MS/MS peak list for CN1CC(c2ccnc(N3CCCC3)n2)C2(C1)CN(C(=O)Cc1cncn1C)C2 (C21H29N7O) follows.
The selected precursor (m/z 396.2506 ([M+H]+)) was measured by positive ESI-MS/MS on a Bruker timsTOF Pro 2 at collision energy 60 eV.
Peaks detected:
95.062|0.15 = C5H7N2+
104.050|0.05 = C7H6N+
123.056|0.12 = C6H7N2O+
131.061|0.22 = C8H7N2+
145.076|0.07 = C9H9N2+
158.072|0.10 = C9H8N3+
159.079|0.06
171.079|0.07
172.088|0.21 = C10H10N3+
184.087|0.07 = C11H10N3+
185.095|0.16
186.102|0.11 = C11H12N3+
187.111|0.12
198.103|0.06 = C12H12N3+
199.111|0.07
200.119|1.00 = C12H14N3+
202.134|0.10 = C12H16N3+
214.135|0.22 = C13H16N3+
243.125|0.69 = C13H15N4O+
257.140|0.16 = C14H17N4O+
